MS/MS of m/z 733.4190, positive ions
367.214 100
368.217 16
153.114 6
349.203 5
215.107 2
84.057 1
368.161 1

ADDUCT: [2M+H]+
NEUTRAL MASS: 366.2056
FORMULA: C21H26N4O2
PRECURSOR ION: C42H53N8O4+
FRAGMENTS: 367.214 C21H27N4O2+; 349.203 C21H25N4O+; 153.114 C7H13N4+
RDBE: 11
SMILES: Cn1cnnc1C1CCCN1C(=O)C1CC12CC(C)(C)Oc1ccccc12
INSTRUMENT: Bruker timsTOF Pro 2
COLLISION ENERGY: 40 eV
CCS: 254.3
